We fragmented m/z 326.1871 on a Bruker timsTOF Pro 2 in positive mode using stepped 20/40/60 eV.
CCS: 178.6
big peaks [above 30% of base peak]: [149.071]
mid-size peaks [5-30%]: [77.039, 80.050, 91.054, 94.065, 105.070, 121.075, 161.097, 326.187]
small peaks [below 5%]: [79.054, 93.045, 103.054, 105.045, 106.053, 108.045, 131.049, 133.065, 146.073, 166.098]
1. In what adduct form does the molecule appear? [M+H]+
2. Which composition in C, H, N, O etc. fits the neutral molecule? C19H23N3O2
3. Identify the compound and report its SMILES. COc1ccccc1C1(CNC(=O)c2cn(C)nc2C2CC2)CC1
